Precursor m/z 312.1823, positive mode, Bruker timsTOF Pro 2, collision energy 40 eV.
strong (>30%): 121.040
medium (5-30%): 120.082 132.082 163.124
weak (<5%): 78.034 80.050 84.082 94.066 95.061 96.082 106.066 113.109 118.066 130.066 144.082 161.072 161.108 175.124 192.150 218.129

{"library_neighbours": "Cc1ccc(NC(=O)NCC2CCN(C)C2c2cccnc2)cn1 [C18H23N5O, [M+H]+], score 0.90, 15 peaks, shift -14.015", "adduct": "[M+H]+", "formula": "C17H21N5O", "smiles": "CN1CCC(CNC(=O)Nc2cccnc2)C1c1cccnc1", "name": "3-{[(2R,3S)-1-methyl-2-(pyridin-3-yl)pyrrolidin-3-yl]methyl}-1-(pyridin-3-yl)urea"}
